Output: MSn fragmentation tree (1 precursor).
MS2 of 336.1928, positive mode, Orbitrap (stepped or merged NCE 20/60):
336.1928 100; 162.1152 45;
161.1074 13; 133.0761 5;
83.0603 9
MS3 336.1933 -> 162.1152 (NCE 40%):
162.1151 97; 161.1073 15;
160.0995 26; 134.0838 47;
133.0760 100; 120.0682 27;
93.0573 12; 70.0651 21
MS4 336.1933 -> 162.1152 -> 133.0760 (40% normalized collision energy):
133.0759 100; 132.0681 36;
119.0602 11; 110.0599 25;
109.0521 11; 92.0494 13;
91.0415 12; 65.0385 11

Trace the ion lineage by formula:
C18H22N7+ -(C8H8N5)-> C10H14N2+ -(C2H5)-> C8H9N2+
Which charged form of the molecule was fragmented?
[M+H]+
Formula:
C18H21N7
Structure, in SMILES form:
Cc1nccn1-c1cc(NCc2ccnc(N3CCCC3)c2)ncn1
Compound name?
6-(2-methyl-1H-imidazol-1-yl)-N-{[2-(pyrrolidin-1-yl)pyridin-4-yl]methyl}pyrimidin-4-amine
